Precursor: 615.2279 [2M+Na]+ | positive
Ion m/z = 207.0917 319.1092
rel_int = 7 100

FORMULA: C14H20N2O3S
PRECURSOR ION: C28H40N4NaO6S2+
SMILES: CC(NC(=O)C1CC1C(=O)O)c1nc(C(C)(C)C)cs1
INSTRUMENT: Bruker timsTOF Pro 2
COLLISION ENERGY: 40 eV
CCS: 235.8
